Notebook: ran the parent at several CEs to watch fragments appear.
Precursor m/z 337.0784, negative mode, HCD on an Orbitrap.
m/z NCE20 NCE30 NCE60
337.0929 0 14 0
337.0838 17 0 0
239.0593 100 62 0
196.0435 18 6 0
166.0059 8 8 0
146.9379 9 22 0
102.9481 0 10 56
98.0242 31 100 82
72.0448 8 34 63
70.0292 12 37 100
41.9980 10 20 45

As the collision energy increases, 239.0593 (C11H12ClN2O2-) gives way to 70.0292 (C3H4NO-) as the dominant ion.
Note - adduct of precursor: [M-H]-. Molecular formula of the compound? C16H19ClN2O2S. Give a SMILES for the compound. CC(O)(CNC(=O)NCc1ccc(Cl)cc1)Cc1ccsc1.
